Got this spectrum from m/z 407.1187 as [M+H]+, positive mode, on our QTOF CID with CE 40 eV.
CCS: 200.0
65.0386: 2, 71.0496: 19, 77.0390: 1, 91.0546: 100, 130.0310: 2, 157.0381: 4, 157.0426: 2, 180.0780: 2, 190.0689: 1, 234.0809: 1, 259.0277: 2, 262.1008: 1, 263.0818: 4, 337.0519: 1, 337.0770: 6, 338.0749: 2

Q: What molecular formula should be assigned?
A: C21H18N4O3S
Q: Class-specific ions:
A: 91.0546 = benzyl/tropylium
Q: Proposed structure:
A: C1COCC1Sc1nnc(-c2nn(Cc3ccccc3)c(=O)c3ccccc23)o1
